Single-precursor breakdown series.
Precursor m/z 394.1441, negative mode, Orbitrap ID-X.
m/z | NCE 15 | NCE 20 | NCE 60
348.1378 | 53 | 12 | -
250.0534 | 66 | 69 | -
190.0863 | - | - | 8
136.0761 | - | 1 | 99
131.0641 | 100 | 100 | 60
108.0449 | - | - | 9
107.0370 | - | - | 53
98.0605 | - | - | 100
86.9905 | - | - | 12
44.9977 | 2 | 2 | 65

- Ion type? [M+HCOO]-
- Which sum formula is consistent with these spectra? C17H23N3O3S
- Compound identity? N-(3-ethoxyphenyl)-3-ethyl-2-(ethylimino)-4-oxo-1,3-thiazinane-6-carboxamide
- Structure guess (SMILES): CCN=C1SC(C(=O)Nc2cccc(OCC)c2)CC(=O)N1CC
